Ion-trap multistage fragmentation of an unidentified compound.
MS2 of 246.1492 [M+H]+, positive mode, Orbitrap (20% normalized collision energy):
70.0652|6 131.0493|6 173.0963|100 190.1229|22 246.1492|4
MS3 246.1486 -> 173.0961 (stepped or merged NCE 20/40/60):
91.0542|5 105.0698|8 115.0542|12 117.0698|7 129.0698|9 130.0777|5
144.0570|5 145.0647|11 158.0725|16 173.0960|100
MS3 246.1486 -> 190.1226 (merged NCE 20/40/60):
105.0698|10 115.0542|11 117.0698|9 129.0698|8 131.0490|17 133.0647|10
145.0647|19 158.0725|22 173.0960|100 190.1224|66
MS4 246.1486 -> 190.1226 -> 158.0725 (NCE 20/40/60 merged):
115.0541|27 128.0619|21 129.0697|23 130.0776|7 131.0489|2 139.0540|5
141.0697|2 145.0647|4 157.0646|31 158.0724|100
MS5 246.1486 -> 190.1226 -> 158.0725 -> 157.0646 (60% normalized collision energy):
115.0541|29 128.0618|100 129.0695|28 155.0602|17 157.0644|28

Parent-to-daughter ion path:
C15H20NO2+ -(C3H7NO)-> C12H13O+
C15H20NO2+ -(C3H4O)-> C12H16NO+ -(CH6N)-> C11H10O+ -(H)-> C11H9O+
- Identify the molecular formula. C15H19NO2
- Can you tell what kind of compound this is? Organoheterocyclic compounds / Coumarans
- Exam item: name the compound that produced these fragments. Tasimelteon
- Molecular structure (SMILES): CCC(=O)NCC1CC1c1cccc2c1CCO2
